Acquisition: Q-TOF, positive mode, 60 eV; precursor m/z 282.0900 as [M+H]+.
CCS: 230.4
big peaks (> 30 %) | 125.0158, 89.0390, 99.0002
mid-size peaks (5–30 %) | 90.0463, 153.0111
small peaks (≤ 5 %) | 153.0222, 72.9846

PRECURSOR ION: C14H17ClNO3+
FRAGMENTS: 153.0111 C8H6ClO+, 125.0158 C7H6Cl+, 90.0463 C7H6+, 89.0390 C7H5+
DIAGNOSTIC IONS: 125.0158 = chlorobenzyl
FORMULA: C14H16ClNO3
RDBE: 7
GROUPS: ester; amide; methoxy; benzene ring; aryl chloride
SMILES: c1c(C(=O)N(CC(=O)OC)C2CC2)ccc(Cl)c1C
